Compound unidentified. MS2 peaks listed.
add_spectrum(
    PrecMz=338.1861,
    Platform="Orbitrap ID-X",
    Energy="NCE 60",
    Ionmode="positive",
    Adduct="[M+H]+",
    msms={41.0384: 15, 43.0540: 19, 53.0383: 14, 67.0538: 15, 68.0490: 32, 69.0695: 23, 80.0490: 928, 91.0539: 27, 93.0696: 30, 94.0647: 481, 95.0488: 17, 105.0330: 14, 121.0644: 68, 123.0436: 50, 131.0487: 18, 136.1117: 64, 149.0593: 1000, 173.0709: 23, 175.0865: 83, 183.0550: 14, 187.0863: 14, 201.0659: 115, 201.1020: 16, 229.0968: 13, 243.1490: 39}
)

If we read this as [M+H]+, the neutral should be 338.1861 - 1.0073 = 337.1788 Da.
Note: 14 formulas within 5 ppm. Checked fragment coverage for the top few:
C10H21F2N9O2 +0.6 ppm, 64%
C20H23N3O2 -0.6 ppm, 70%
C11H25FN7O2P -0.9 ppm, 64%
C13H20FN9O +4.0 ppm, 62%
C17H24FN3O3 -4.0 ppm, 66%
C20H23N3O2 (-0.6 ppm, RDBE 11) gives the best fit to the product ions.
Formulas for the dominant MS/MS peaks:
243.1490 C15H19N2O+, loss of C5H5NO
201.0659 C11H9N2O2+, loss of C9H15N
175.0865 C10H11N2O+, loss of C10H13NO
136.1117 C9H14N+, loss of C11H10N2O2
94.0647 C6H8N+, loss of C14H16N2O2
80.0490 C5H6N+, loss of C15H18N2O2
68.0490 C4H6N+, loss of C16H18N2O2
Which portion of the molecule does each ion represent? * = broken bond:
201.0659 *C(=O)Nc1ccc2c(C)cc(=O)[nH]c2c1
175.0865 *Nc1ccc2c(C)cc(=O)[nH]c2c1
136.1117 *C(CC(C)C)n1cccc1
94.0647 *CC(*)n1cccc1
So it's Cc1cc(=O)[nH]c2cc(NC(=O)C(CC(C)C)n3cccc3)ccc12, which fits C20H23N3O2.
